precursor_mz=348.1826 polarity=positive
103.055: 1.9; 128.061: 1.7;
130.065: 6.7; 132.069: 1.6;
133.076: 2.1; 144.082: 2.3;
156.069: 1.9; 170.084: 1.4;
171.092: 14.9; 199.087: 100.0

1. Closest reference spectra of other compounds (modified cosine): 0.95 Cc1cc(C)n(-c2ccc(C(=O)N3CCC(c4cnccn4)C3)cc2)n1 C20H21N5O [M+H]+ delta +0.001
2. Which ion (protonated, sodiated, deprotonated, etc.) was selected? [M+H]+
3. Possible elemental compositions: C20H21N5O (+2.1 ppm), C18H26N3O2P (-2.7 ppm), C11H28Cl2FN7 (-4.0 ppm); 40 CHNOPSFCl formulas within 10 ppm
4. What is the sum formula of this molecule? C20H21N5O
5. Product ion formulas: 199.087 C12H11N2O+, 171.092 C11H11N2+, 130.065 C9H8N+
6. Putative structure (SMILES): Cc1cc(C)n(-c2ccc(C(=O)N3CCC(c4ncccn4)C3)cc2)n1
7. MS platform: Bruker timsTOF Pro 2
8. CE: 40 eV
9. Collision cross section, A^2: 195.2
